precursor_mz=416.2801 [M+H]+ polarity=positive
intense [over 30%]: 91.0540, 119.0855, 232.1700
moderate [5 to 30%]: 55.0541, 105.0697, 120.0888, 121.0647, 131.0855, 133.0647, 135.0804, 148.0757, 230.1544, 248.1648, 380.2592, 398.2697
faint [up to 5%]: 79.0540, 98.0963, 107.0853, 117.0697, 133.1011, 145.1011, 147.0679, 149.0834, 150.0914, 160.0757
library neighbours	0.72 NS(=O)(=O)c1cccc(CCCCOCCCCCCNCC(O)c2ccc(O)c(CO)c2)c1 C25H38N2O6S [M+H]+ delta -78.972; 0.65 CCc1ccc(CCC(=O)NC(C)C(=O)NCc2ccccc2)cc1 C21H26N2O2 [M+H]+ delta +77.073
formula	C25H37NO4
neutral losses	H2O (water) to 398.2697; H4O2 (two waters) to 380.2592
groups	phenol, alcohol, secondary amine, benzene ring
smiles	OCc1cc(C(O)CNCCCCCCOCCCCc2ccccc2)ccc1O
name	salmeterol
instrument	Orbitrap ID-X
collision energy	NCE 20/30/60 merged
